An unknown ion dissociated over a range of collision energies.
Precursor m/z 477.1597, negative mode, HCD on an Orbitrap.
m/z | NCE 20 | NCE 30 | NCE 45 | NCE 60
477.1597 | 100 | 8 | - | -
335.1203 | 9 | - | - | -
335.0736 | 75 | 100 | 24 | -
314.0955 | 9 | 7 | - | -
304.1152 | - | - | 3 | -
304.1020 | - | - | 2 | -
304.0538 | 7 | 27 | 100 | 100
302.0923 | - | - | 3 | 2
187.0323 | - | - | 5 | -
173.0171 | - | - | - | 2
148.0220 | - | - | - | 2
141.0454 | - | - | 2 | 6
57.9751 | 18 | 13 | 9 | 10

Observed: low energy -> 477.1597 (C25H25N4O4S-) base peak; high energy -> 304.0538 (C17H10N3OS-) base peak.
1. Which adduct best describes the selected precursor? [M-H]-
2. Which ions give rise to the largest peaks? 304.0538 C17H10N3OS-, 57.9751 CNS-
3. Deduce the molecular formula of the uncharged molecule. C25H26N4O4S
4. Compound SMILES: C1COC(CNC(=O)CSc2nc3c([nH]c4ccccc43)c(=O)n2-c2cc(C)ccc2OC)C1
